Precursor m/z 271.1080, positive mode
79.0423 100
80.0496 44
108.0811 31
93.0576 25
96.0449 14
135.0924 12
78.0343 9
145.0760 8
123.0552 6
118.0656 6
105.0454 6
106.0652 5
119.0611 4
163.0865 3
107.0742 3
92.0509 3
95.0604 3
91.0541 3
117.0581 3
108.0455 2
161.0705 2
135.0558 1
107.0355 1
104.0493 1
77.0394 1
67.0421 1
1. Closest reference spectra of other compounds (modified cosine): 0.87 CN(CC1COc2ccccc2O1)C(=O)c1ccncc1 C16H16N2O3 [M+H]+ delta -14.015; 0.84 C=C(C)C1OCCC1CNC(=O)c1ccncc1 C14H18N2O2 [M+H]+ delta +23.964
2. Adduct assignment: [M+H]+
3. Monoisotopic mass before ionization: 270.1004
4. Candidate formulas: C7H16ClFN6O2 (0.0 ppm), C15H14N2O3 (+1.0 ppm), C8H11FN8O2 (+6.8 ppm); 29 CHNOPSFCl formulas within 10 ppm
5. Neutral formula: C15H14N2O3
6. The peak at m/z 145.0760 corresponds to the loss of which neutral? C6H6O3
7. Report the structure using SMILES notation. O=C(NCC1COc2ccccc2O1)c1ccncc1
8. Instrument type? Bruker timsTOF Pro 2
9. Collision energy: 60 eV
10. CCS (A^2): 161.8
